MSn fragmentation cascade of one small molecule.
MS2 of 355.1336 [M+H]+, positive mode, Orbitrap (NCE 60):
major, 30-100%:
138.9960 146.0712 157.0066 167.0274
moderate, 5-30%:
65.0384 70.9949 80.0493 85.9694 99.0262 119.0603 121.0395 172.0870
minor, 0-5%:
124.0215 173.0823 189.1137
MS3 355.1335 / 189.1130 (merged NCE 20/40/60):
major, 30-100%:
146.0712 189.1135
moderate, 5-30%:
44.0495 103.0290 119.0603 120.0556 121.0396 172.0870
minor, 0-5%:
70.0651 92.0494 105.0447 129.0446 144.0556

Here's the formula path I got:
C17H19N6OS+, minus C7H6N2OS gives C10H13N4+
Elemental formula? C17H18N6OS
Candidate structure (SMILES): N#Cc1ccc(N2CCN(C(=O)Nc3nc(C4CC4)cs3)CC2)nc1
Putative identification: 4-(5-cyanopyridin-2-yl)-N-(4-cyclopropyl-1,3-thiazol-2-yl)piperazine-1-carboxamide
